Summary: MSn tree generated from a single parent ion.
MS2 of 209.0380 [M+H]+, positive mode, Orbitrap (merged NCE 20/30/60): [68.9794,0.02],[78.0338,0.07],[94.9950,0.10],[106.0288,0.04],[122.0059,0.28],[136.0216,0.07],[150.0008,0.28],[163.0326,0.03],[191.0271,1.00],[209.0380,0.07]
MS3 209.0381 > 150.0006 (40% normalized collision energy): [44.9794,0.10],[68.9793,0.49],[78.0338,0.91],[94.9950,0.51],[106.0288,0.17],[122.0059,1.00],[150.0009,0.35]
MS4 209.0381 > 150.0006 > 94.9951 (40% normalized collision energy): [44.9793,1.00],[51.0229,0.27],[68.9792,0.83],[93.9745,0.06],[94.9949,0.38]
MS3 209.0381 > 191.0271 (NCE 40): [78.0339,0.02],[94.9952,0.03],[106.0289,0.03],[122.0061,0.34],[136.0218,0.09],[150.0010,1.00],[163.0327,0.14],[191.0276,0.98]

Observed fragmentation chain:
C9H9N2O2S+ -(C2H5NO)-> C7H4NOS+ -(C2HNO)-> C5H3S+
C9H9N2O2S+ -(H2O)-> C9H7N2OS+
Which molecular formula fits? C9H8N2O2S. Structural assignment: c1(C)nc(-c2c[nH]cc2C(=O)O)cs1.
